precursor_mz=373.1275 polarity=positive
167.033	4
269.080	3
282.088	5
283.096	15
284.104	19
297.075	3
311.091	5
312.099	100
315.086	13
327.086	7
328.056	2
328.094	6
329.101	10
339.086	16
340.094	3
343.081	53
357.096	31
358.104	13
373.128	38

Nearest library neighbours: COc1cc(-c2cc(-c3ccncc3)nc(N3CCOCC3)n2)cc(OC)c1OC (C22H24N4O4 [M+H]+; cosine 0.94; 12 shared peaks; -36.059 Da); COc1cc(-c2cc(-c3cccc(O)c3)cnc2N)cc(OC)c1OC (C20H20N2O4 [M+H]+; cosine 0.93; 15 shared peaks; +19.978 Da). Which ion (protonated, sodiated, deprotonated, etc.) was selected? [M+H]+. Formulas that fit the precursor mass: C15H21ClN4O5 (+0.5 ppm), C10H18F2N6O7 (-0.8 ppm), C20H20O7 (-1.8 ppm), C9H21F5N6S2 (+3.5 ppm), C16H22ClFN4OS (+4.1 ppm); 65 CHNOPSFCl formulas within 5 ppm. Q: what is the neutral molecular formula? C20H20O7. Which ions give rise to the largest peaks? 357.096 C19H17O7+; 343.081 C18H15O7+; 312.099 C18H16O5+. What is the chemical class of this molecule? Flavonoids. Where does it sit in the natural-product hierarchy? Shikimates and Phenylpropanoids / Flavonoids. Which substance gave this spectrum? 5,7,3',4',5'-Pentamethoxyflavone. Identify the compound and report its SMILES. COc1cc(OC)c2c(=O)cc(-c3cc(OC)c(OC)c(OC)c3)oc2c1. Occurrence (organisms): Neoraputia paraensis, Murraya paniculata, Neoraputia magnifica and others. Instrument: Orbitrap ID-X. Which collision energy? 45% (normalized).
